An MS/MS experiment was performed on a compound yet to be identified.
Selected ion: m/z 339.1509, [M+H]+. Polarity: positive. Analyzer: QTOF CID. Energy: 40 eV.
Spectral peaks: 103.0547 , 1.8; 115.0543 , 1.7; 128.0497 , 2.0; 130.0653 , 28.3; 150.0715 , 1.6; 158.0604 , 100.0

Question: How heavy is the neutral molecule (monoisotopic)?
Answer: 338.1431
Question: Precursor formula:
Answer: C20H20FN2O2+
Question: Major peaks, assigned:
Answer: 158.0604 C10H8NO+; 130.0653 C9H8N+
Question: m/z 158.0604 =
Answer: C10H8NO+
Question: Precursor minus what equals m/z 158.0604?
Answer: C10H12FNO
Question: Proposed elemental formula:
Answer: C20H19FN2O2
Question: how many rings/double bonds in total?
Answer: 12
Question: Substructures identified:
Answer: tertiary amine, benzene ring, pyridine, morpholine, aryl fluoride
Question: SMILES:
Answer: O=c1[nH]c2ccccc2cc1CN1CCOC(c2ccccc2F)C1
